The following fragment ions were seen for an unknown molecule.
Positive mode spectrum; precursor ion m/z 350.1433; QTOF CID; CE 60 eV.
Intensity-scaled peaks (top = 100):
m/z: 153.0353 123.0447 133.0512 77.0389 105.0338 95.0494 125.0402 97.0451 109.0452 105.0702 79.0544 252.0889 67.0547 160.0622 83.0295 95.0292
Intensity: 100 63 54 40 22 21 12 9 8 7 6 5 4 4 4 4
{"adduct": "[M+H]+", "formula": "C16H17F2N5O2", "groups": "aniline nitrogen, benzene ring, pyrazole, pyrimidine", "smiles": "CCOc1cccc(CNc2ncnc3c2cnn3C)c1OC(F)F"}
